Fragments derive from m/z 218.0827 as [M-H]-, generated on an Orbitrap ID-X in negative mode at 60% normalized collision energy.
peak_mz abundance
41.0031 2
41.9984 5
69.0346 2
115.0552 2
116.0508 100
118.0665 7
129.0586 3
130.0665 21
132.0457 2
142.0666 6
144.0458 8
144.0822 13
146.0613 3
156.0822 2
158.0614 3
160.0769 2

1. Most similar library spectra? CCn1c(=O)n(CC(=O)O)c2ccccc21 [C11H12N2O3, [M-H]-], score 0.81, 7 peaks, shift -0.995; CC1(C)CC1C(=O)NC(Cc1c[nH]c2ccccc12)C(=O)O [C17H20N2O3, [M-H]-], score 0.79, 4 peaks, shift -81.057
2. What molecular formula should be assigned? C12H13NO3
3. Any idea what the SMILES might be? O=C(O)CN1C(=O)CCCc2ccccc21
